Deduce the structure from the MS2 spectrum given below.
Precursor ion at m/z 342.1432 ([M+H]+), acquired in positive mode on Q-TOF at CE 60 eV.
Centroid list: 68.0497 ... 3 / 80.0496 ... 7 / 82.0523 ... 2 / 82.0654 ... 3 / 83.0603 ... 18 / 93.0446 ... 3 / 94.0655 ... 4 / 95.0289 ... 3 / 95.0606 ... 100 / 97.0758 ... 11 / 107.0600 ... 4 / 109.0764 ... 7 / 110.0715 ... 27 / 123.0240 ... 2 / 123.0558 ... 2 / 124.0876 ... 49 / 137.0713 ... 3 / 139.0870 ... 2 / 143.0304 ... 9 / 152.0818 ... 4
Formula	C16H18F3N3O2
Smiles	CC(Oc1ccccc1C(F)(F)F)C(=O)N(C)Cc1cnn(C)c1
Name	N-methyl-N-[(1-methyl-1H-pyrazol-4-yl)methyl]-2-[2-(trifluoromethyl)phenoxy]propanamide
